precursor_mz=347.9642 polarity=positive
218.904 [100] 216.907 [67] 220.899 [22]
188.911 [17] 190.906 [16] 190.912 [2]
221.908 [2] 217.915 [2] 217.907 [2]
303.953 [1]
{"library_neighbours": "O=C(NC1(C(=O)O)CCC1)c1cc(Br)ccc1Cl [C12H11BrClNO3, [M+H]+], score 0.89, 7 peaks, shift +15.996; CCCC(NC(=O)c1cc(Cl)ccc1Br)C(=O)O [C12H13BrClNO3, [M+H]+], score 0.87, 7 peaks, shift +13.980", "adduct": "[M+H]+", "formula": "C12H11BrClNO4", "smiles": "O=C(O)C1CN(C(=O)c2cc(Br)ccc2Cl)CCO1", "instrument": "Bruker timsTOF Pro 2", "collision_energy": "40 eV", "ccs": "162.4"}
